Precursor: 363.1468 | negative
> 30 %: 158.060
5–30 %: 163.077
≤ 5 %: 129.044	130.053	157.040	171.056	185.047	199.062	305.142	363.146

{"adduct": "[M-H]-", "formula": "C20H20N4O3", "smiles": "CC1(C)Cc2cccc(OCC(=O)Nc3ccc(-c4nnc[nH]4)cc3)c2O1", "instrument": "Bruker timsTOF Pro 2", "collision_energy": "40 eV", "ccs": "188.6"}
